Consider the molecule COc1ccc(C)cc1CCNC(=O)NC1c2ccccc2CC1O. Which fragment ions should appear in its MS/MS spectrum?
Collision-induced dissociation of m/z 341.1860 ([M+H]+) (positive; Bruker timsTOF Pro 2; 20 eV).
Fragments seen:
# big peaks
209.1287 [C11H17N2O2+], 192.1022 [C11H14NO2+], 150.0916 [C9H12NO+], 149.0964 [C10H13O+], 133.0649 [C9H9O+]
# mid-size peaks
341.1853 [C20H25N2O3+], 166.1231 [C10H16NO+]
Collision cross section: 176.8
